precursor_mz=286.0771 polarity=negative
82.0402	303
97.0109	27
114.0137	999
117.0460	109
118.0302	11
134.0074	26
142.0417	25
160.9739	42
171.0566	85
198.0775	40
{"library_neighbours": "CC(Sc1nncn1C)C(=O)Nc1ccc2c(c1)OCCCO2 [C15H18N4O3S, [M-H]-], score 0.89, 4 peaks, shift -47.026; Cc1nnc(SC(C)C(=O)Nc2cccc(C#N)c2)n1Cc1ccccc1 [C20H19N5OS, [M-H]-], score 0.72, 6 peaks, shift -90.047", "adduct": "[M-H]-", "candidate_formulas": "C13H13N5OS (+1.0 ppm), C18H10FN3 (-5.2 ppm), C10H19F2NO2S2 (+6.4 ppm); 34 CHNOPSFCl formulas within 10 ppm", "formula": "C13H13N5OS", "precursor_ion": "C13H12N5OS-", "rdbe": "10", "smiles": "CC(Sc1nncn1C)C(=O)Nc1ccc(C#N)cc1", "instrument": "Bruker timsTOF Pro 2", "collision_energy": "40 eV", "ccs": "175.9"}
